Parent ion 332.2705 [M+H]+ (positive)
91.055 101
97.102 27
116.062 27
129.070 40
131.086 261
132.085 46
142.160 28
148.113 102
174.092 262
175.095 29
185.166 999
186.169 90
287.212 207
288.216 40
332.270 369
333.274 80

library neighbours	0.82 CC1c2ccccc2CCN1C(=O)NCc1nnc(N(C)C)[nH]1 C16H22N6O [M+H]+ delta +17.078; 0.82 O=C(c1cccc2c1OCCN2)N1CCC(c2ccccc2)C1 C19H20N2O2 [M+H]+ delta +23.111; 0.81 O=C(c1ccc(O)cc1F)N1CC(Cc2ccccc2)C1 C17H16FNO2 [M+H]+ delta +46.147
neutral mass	331.2624
formula	C20H33N3O
neutral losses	C2H7N (dimethylamine or ethylamine) to 287.212
diagnostic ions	91.055 = benzyl/tropylium
groups	tertiary amine, urea, benzene ring
smiles	CN(C)CCC(NC(=O)N1CCc2ccccc2CC1)C(C)(C)C
name	N-[1-(dimethylamino)-4,4-dimethylpentan-3-yl]-2,3,4,5-tetrahydro-1H-3-benzazepine-3-carboxamide
instrument	Bruker timsTOF Pro 2
collision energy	20/40/60 eV combined
ccs	178.7
